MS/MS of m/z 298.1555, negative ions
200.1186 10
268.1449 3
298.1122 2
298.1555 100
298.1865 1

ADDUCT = [M-H]-
NEUTRAL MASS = 299.1634
FORMULA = C17H21N3O2
PRECURSOR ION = C17H20N3O2-
NEUTRAL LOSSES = CH2O (formaldehyde) to 268.1449
GROUPS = amide; benzene ring; pyrazole
SMILES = [nH]1nc(NC(=O)C2CCOC2)cc1-c1cc(C)c(C)cc1C
INSTRUMENT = Orbitrap ID-X
COLLISION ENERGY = 20% (normalized)
